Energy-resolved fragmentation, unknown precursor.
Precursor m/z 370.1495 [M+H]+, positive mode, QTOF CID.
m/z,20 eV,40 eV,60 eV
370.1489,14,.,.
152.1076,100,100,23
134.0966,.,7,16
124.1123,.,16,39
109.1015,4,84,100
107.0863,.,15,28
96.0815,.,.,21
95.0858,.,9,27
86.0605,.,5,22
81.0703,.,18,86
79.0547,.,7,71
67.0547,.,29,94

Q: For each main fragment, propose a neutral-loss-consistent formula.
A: 134.0966 C9H12N+; 124.1123 C8H14N+; 109.1015 C8H13+; 96.0815 C6H10N+; 95.0858 C7H11+; 86.0605 C4H8NO+; 81.0703 C6H9+; 79.0547 C6H7+
Q: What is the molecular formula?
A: C16H18F3N5O2
Q: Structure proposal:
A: Cn1cc(-c2noc(C3(C4CCCC4)CCNC3=O)n2)c(C(F)(F)F)n1
